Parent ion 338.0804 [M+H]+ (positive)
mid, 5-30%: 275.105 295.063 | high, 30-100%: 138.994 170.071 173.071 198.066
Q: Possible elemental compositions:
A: C17H12ClN5O (+0.3 ppm), C14H15N3O5S (-0.4 ppm), C10H19F3NO4PS (+2.0 ppm); 47 CHNOPSFCl formulas within 5 ppm
Q: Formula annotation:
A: C17H12ClN5O
Q: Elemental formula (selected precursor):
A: C17H13ClN5O+
Q: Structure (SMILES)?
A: Cc1ccc(-n2nnnc2C(C#N)C(=O)c2cccc(Cl)c2)cc1
Q: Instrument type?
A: Orbitrap ID-X
Q: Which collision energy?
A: 30% (normalized)
